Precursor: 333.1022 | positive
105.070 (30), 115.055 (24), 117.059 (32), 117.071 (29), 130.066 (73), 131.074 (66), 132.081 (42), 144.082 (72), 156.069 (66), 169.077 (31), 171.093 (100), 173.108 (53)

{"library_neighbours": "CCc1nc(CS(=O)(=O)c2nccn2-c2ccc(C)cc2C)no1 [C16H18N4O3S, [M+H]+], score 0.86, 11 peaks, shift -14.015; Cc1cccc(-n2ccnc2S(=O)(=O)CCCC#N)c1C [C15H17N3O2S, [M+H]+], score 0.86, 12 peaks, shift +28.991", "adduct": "[M+H]+", "neutral_mass": "332.0943", "formula": "C15H16N4O3S", "precursor_ion": "C15H17N4O3S+", "fragments": "173.108 C11H13N2+, 171.093 C11H11N2+, 169.077 C11H9N2+", "groups": "sulfone, benzene ring, imidazole", "smiles": "Cc1nc(CS(=O)(=O)c2nccn2-c2cccc(C)c2C)no1", "name": "3-({[1-(2,3-dimethylphenyl)-1H-imidazol-2-yl]sulfonyl}methyl)-5-methyl-1,2,4-oxadiazole", "instrument": "Bruker timsTOF Pro 2", "collision_energy": "60 eV", "ccs": "170.6"}
